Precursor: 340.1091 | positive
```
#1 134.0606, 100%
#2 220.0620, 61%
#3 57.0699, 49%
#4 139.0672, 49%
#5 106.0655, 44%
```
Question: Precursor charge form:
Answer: [M+H]+
Question: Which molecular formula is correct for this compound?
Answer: C18H14FN3O3
Question: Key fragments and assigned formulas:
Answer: 139.0672 C7H8FN2+; 106.0655 C7H8N+
Question: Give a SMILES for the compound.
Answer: Cn1c(=O)c(C(=O)NN=Cc2cccc(F)c2)c(O)c2ccccc21
Question: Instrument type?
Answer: Orbitrap ID-X
Question: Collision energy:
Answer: NCE 60
